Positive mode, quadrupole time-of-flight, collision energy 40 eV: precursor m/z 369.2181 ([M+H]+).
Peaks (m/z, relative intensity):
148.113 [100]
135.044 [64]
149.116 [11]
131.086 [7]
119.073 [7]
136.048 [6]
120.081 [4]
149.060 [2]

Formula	C22H28N2O3
Groups	amide; tertiary amine; benzene ring
Smiles	CCc1ccc(C(CNC(=O)CCc2ccc3c(c2)OCO3)N(C)C)cc1
Name	3-(1,3-dioxaindan-5-yl)-N-[2-(dimethylamino)-2-(4-ethylphenyl)ethyl]propanamide
